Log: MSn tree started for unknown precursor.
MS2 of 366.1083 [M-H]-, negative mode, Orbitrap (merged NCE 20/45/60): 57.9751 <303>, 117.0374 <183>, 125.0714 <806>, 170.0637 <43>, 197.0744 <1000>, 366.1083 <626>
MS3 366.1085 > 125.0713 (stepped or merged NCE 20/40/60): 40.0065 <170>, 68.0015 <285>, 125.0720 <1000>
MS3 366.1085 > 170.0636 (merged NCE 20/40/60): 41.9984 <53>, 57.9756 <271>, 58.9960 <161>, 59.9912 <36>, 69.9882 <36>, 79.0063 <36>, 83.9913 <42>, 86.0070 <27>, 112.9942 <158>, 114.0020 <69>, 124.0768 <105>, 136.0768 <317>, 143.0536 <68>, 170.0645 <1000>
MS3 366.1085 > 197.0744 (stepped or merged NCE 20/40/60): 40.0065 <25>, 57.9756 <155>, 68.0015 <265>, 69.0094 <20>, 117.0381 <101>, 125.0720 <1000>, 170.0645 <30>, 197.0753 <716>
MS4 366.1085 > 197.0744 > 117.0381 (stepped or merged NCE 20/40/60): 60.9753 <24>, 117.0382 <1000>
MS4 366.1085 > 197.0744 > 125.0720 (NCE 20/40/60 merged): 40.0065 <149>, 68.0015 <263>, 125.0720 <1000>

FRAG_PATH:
C17H18F2N3O2S- -(C8H5F2NO)-> C9H13N2OS-
Question: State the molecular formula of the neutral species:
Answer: C17H19F2N3O2S
Question: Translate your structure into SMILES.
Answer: c1(F)cccc(F)c1CNC(=O)Cc1csc(NC(=O)C(C)(C)C)n1
